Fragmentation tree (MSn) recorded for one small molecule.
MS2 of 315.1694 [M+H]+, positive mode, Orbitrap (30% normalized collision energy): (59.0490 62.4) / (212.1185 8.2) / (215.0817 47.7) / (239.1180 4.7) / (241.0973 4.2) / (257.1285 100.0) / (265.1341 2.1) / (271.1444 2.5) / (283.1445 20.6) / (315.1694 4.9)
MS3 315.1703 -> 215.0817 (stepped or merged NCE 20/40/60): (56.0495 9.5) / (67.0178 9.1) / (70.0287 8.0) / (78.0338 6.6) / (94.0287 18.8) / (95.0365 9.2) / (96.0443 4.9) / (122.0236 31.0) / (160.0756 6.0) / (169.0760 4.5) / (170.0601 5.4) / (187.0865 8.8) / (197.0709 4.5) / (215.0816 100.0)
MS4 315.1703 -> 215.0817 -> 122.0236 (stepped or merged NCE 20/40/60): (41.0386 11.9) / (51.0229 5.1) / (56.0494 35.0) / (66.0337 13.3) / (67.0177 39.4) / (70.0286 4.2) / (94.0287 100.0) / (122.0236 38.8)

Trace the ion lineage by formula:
C18H23N2O3+ -(C6H12O)-> C12H11N2O2+ -(C6H7N)-> C6H4NO2+
Candidate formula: C18H22N2O3. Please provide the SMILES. COCCOc1cc(C(=O)Nc2ccccc2C(C)C)ccn1.
